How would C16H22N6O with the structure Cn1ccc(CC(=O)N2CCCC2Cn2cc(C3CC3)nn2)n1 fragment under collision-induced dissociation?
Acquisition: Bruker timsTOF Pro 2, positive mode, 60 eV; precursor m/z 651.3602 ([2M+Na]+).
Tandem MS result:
m/z = 106.0621; 118.0500; 187.1201; 254.1259; 281.1398; 337.1758
Abund = 12; 7; 9; 7; 23; 100
annotation = C5H9NNa+; C5H7N2Na+; -; -; -; C16H22N6NaO+
